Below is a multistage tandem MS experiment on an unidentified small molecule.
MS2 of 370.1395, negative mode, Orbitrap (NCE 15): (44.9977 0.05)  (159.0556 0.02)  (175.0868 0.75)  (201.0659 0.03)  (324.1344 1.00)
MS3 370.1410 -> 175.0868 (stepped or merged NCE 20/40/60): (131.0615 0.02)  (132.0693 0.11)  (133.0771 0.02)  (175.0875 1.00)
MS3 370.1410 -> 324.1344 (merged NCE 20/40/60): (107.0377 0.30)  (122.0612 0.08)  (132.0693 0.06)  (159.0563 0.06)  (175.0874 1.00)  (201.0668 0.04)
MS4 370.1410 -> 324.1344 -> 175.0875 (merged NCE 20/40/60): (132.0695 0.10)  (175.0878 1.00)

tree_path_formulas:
C19H20N3O5- -(C9H9NO4)-> C10H11N2O-
C19H20N3O5- -(CH2O2)-> C18H18N3O3- -(C8H7NO2)-> C10H11N2O-
Which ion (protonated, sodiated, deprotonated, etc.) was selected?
[M+HCOO]-
What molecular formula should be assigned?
C18H19N3O3
Structure, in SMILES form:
COc1ccc(NC(=O)Nc2ccc3c(c2)CCN3C(C)=O)cc1
